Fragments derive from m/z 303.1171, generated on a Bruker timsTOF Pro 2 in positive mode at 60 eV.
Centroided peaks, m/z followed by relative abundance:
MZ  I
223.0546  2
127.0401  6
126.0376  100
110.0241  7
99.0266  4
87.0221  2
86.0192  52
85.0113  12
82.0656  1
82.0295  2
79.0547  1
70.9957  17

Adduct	[M+H]+
Formula	C16H18N2O2S
Smiles	Cc1nc(CN2C(=O)C3C4C=CC(CC4)C3C2=O)sc1C
